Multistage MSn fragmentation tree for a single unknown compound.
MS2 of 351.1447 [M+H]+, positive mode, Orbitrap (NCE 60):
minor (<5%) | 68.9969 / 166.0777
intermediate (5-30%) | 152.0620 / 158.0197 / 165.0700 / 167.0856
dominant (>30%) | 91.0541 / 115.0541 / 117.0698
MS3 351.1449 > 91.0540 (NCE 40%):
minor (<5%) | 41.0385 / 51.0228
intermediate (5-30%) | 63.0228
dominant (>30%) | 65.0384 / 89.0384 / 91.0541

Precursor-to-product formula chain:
C19H19N4O3+ -(C12H12N4O3)-> C7H7+
Write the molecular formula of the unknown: C19H18N4O3
Structure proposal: c1cccc(C(CCNC(=O)c2n[nH]c(=O)[nH]c2=O)c2ccccc2)c1
Best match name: N-(3,3-diphenylpropyl)-3,5-dioxo-2,3,4,5-tetrahydro-1,2,4-triazine-6-carboxamide
